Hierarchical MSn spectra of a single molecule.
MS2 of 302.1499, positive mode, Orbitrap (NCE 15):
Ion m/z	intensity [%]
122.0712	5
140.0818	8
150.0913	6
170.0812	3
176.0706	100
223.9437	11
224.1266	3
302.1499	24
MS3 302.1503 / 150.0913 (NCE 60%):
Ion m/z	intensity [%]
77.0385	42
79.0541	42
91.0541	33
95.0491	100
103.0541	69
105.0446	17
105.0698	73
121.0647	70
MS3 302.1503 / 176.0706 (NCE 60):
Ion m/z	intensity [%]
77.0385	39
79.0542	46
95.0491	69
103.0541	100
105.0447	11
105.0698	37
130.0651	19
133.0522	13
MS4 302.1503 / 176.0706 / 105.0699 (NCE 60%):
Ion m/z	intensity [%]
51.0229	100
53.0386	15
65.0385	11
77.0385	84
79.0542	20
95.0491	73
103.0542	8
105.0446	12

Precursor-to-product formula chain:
C16H20N3O3+, minus C7H8N2O2 gives C9H12NO+
C16H20N3O3+, minus C6H10N2O gives C10H10NO2+, minus C2HNO2 gives C8H9+
{"adduct": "[M+H]+", "formula": "C16H19N3O3", "smiles": "CCc1onc(C)c1NC(=O)N1CCc2ccc(O)cc2C1"}
